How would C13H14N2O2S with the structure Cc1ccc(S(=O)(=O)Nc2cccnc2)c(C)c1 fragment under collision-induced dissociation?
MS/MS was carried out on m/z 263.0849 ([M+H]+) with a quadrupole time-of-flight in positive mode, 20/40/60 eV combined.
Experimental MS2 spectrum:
67.042 31
93.045 13 C5H5N2+
94.053 89 C5H6N2+
157.007 4 C5H5N2O2S+
263.085 100 C13H15N2O2S+
